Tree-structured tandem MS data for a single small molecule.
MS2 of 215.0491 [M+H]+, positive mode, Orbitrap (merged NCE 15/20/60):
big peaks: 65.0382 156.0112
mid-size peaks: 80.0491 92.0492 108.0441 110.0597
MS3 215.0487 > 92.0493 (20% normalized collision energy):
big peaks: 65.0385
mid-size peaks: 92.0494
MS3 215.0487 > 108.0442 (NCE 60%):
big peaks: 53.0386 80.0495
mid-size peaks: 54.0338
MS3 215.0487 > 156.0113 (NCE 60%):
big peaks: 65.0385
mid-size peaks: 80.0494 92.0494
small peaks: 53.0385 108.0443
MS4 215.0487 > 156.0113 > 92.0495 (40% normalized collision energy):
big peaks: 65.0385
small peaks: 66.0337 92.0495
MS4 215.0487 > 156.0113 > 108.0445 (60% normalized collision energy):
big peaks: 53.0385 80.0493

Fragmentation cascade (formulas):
C8H11N2O3S+ -(C2H5NO3S)-> C6H6N+
C8H11N2O3S+ -(C2H5NO)-> C6H6NO2S+ -(O2S)-> C6H6N+
C8H11N2O3S+ -(C2H5NO)-> C6H6NO2S+ -(OS)-> C6H6NO+
1. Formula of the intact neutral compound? C8H10N2O3S
2. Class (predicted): Benzene and substituted derivatives / Benzenesulfonamides
3. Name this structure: sulfacetamide
4. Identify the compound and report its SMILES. CC(=O)NS(=O)(=O)c1ccc(N)cc1
